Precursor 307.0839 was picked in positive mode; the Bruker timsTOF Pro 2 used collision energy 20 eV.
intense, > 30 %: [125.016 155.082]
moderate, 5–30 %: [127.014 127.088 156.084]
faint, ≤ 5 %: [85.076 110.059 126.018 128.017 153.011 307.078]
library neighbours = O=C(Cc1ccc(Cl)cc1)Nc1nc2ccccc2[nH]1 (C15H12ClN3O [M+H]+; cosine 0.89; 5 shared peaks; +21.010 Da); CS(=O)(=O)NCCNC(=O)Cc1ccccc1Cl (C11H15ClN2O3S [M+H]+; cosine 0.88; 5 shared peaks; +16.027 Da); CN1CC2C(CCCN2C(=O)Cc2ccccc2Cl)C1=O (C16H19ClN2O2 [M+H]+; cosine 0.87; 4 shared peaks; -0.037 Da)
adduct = [M+H]+
formula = C15H15ClN2O3
diagnostic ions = 125.016 = chlorobenzyl
rdbe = 9
smiles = O=C1CC(N(C(=O)Cc2ccccc2Cl)C2CC2)C(=O)N1
